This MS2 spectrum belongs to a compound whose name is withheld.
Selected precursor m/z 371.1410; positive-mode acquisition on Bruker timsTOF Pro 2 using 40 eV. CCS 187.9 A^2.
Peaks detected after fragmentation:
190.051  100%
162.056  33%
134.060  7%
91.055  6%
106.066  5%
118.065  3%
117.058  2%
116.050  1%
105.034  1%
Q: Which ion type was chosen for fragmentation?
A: [M+H]+
Q: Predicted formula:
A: C20H19FN2O4
Q: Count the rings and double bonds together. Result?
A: 12
Q: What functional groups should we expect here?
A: amide; carbamate; benzene ring; aryl fluoride
Q: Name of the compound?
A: N-[2-(cyclopropylmethoxy)-5-fluorophenyl]-3-(2-oxo-1,3-oxazolidin-3-yl)benzamide
Q: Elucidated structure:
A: O=C(Nc1cc(F)ccc1OCC1CC1)c1cccc(N2CCOC2=O)c1
